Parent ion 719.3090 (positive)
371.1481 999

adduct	[2M+Na]+
formula	C20H20N4O2
fragments	371.1481 C20H20N4NaO2+
instrument	Bruker timsTOF Pro 2
collision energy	20 eV
ccs	266.4
